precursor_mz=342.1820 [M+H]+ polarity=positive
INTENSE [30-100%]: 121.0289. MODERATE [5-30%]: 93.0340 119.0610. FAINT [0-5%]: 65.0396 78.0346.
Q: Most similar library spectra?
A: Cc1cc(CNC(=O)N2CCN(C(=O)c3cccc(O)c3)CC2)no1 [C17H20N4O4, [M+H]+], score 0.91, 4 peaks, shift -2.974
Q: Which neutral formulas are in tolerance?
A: C19H23N3O3 (+2.3 ppm), C9H24FN9O2S (-3.1 ppm), C10H28N7O2PS (-4.6 ppm), C16H24F5NO (-9.0 ppm); 41 CHNOPSFCl formulas within 10 ppm
Q: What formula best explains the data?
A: C19H23N3O3
Q: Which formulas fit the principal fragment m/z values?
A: 121.0289 C7H5O2+, 119.0610 C7H7N2+, 93.0340 C6H5O+
Q: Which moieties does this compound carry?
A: amide, methoxy, benzene ring, pyrrolidine, imidazole
Q: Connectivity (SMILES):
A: COC1CC(c2ncc[nH]2)N(C(=O)c2ccc(OC3CCC3)cc2)C1
Q: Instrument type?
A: Bruker timsTOF Pro 2
Q: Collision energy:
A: 60 eV
Q: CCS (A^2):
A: 189.7
